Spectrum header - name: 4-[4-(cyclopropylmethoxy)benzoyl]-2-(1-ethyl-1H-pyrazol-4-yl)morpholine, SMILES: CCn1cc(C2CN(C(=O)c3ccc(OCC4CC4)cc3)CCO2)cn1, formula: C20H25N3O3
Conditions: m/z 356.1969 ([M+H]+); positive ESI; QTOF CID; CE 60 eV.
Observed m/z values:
over 30%: m/z 121.029
5 to 30%: m/z 93.034, 95.025, 123.056
up to 5%: m/z 159.069, 185.072
